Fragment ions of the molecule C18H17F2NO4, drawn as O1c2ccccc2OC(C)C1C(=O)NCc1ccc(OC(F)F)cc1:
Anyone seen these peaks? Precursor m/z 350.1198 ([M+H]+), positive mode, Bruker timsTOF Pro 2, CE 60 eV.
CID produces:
peak_mz 77.0393; rel_int 6,
peak_mz 107.0496; rel_int 100; assignment C7H7O+,
peak_mz 149.0605; rel_int 2,
peak_mz 157.0468; rel_int 4; assignment C8H7F2O+
Ion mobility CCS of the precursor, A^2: 180.2
